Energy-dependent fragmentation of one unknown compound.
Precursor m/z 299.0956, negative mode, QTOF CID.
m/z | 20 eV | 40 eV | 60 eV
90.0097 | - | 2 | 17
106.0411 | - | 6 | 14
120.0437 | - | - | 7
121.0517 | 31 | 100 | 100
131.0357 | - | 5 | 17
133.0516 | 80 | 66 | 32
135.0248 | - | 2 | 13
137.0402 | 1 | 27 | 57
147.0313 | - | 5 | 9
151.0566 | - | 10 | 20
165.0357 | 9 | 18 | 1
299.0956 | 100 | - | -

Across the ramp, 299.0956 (C15H12FN4O2-) is the base peak at the low end and 121.0517 (C5H5N4-) at the high end.
What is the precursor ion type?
[M-H]-
For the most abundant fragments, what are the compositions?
165.0357 C9H6FO2-, 151.0566 C9H8FO-, 135.0248 C8H4FO-, 133.0516 C6H5N4-, 131.0357 C6H3N4-, 121.0517 C5H5N4-, 106.0411 C5H4N3-, 90.0097 C4N3-
Anyone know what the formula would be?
C15H13FN4O2
Tentative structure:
Cc1n[nH]c(NC(=O)C2COc3ccc(F)cc3C2)c1C#N
